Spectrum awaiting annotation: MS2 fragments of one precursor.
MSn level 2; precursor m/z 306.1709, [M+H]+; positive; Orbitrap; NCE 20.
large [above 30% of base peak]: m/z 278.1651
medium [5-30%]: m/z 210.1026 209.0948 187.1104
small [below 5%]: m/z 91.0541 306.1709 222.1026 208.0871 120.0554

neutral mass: 305.1640
precursor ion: C18H20N5+
formula: C18H19N5
rdbe: 12
groups: benzene ring; pyridine; piperidine
smiles: c1ccc(-c2cn(-c3cccc(N4CCCCC4)n3)nn2)cc1
